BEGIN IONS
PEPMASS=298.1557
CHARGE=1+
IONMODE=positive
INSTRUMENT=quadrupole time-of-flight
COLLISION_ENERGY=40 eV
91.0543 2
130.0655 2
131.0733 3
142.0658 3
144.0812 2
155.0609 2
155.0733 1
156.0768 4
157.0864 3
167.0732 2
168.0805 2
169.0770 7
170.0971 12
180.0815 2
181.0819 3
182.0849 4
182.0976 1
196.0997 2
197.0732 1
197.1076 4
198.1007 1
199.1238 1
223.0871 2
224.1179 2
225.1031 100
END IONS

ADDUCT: [M+H]+
FORMULA: C17H19N3O2
SMILES: Cc1ccccc1-n1nc(C(=O)N2CCOC2)c2c1CCC2
